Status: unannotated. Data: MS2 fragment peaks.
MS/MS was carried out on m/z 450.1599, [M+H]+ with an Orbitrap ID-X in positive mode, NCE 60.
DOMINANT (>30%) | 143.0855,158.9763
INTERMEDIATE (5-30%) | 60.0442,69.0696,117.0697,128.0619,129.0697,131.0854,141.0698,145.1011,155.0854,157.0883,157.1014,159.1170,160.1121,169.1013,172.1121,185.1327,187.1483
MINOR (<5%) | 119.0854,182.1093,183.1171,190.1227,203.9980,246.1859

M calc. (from [M+H]+): 450.1599 - 1.0073 = 449.1526 Da
112 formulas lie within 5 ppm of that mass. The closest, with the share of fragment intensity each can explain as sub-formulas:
C18H26F2N3O6P -0.2 ppm, 100%
C24H29Cl2NO3 +0.4 ppm, 100%
C19H26ClF2N3O5 -0.6 ppm, 100%
Equal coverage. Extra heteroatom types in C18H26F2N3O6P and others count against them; C24H29Cl2NO3 stands (+0.4 ppm, RDBE 10).
Product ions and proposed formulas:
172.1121 C12H14N+, loss of C12H16Cl2O3
158.9763 C7H5Cl2+, loss of C17H25NO3
157.1014 C12H13+, loss of C12H17Cl2NO3
155.0854 C12H11+, loss of C12H19Cl2NO3
143.0855 C11H11+, loss of C13H19Cl2NO3
131.0854 C10H11+, loss of C14H19Cl2NO3
129.0697 C10H9+, loss of C14H21Cl2NO3
Cleavage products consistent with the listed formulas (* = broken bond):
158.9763 *Cc1c(Cl)cccc1Cl
Result: Mevidalen | C24H29Cl2NO3 | C(CC(C)(C)O)c1cccc2c1CC(CO)N(C(=O)Cc1c(Cl)cccc1Cl)C2C
